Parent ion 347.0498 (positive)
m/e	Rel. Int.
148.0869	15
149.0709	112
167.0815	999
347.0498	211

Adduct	[M+H]+
Formula	C15H15BrN4O
Groups	amide; benzene ring; pyrazole; aryl bromide
Smiles	O=C(NN=Cc1ccc(Br)cc1)c1n[nH]c2c1CCCC2
Instrument	Orbitrap ID-X
Collision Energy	NCE 20
